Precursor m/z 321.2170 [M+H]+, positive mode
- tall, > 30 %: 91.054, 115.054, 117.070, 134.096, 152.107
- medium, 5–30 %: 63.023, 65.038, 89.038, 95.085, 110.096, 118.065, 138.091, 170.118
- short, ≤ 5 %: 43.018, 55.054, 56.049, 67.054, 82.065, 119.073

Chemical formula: C18H28N2O3
Major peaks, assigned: 152.107 C9H14NO+; 134.096 C9H12N+; 117.070 C9H9+; 115.054 C9H7+; 91.054 C7H7+; 89.038 C7H5+; 65.038 C5H5+; 63.023 C5H3+
Fingerprint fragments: 91.054 = benzyl/tropylium
What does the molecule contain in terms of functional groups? amide, alcohol, methoxy, secondary amine, benzene ring, pyrrolidine
Which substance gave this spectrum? Dap-NE
Any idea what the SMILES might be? CC(NC(=O)C(C)C(OC)C1CCCN1)C(O)c1ccccc1
Which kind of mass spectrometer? Orbitrap ID-X, MSn scans merged into one pseudo-MS2
Collision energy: NCE 15/20/40/60 merged
